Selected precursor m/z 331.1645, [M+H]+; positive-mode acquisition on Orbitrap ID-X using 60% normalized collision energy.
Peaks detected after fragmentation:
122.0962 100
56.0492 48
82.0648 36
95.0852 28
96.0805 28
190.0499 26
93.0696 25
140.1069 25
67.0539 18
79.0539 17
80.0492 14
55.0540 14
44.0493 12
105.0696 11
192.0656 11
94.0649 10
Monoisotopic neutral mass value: 330.1580. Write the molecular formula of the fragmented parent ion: C18H23N2O4+. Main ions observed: 190.0499 C10H8NO3+, 140.1069 C8H14NO+, 122.0962 C8H12N+, 96.0805 C6H10N+, 95.0852 C7H11+, 93.0696 C7H9+, 82.0648 C5H8N+, 56.0492 C3H6N+. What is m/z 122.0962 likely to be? C8H12N+. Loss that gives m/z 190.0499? C8H15NO. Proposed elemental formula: C18H22N2O4. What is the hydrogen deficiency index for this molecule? 9. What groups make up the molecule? ester, amide, methoxy, secondary amine, benzene ring, piperidine, furan. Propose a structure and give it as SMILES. COC(=O)c1cc2cc(NC(=O)CCC3CCNCC3)ccc2o1.
